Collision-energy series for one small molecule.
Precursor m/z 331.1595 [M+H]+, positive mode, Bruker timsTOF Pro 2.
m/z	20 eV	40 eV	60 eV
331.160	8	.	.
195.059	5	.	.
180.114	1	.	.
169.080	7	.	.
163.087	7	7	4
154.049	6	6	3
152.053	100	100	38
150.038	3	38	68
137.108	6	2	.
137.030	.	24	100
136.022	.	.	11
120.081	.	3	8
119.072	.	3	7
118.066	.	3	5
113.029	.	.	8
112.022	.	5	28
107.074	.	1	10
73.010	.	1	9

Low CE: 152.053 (C8H10NS+) most intense. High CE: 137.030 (C7H7NS+) most intense.
Q: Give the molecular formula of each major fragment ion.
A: 152.053 C8H10NS+; 150.038 C8H8NS+; 137.030 C7H7NS+; 136.022 C7H6NS+; 112.022 C5H6NS+; 107.074 C7H9N+
Q: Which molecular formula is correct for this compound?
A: C17H22N4OS
Q: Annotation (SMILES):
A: Cc1ccc(CCNC(=O)NC(c2ncc(C)s2)C2CC2)cn1
